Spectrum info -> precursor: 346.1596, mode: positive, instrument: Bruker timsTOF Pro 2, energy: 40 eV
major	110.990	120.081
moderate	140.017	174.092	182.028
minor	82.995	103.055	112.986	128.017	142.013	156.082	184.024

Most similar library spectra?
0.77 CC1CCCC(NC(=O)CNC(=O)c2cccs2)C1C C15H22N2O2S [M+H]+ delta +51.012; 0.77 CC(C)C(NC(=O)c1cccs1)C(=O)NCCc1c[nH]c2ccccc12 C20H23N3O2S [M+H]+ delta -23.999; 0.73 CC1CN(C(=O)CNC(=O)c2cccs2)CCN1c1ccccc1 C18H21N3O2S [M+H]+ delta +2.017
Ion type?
[M+H]+
Predicted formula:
C18H23N3O2S
Structure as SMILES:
c1(C(=O)NCCC(=O)NCC(c2ccccc2)N(C)C)ccsc1
